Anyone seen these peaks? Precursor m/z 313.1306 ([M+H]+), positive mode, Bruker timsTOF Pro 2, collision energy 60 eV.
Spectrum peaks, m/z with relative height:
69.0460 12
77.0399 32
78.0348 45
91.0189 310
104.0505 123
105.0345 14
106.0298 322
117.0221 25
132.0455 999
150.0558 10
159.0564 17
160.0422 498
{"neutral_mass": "312.1222", "precursor_ion": "C16H17N4O3+", "formula": "C16H16N4O3", "groups": "amide; alcohol; benzene ring; pyrazole", "smiles": "Cc1nc2c(C(=O)NC3CC(O)C3n3cccn3)cccc2o1"}
